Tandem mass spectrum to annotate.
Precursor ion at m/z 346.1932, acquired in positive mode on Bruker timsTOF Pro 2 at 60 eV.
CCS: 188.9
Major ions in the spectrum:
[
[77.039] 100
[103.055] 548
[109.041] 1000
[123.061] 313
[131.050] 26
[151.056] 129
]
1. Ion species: [M+H]+
2. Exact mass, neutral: 345.1853
3. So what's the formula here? C19H24FN3O2
4. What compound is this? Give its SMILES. CCC(CC)n1nc(C)cc1C(=O)NC1CCOc2c(F)cccc21
